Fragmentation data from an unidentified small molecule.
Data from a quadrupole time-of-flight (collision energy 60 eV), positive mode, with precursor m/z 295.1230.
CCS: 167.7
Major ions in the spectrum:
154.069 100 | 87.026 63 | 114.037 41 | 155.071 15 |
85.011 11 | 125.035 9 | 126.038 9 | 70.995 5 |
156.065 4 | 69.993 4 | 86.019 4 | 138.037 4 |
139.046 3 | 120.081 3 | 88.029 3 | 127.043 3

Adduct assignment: [M+H]+
neutral_monoisotopic_mass: 294.1150
Propose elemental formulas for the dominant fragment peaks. 154.069 C8H12NS+; 139.046 C7H9NS+; 138.037 C7H8NS+; 125.035 C5H5N2O2+; 114.037 C5H8NS+
Seeing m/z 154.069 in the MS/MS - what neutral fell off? C5H7N3O2
From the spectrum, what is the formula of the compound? C13H18N4O2S
What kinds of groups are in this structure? urea, thiazole
Assigned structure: Cc1cc(NC(=O)NC(C)(C)c2nc(C)c(C)s2)no1
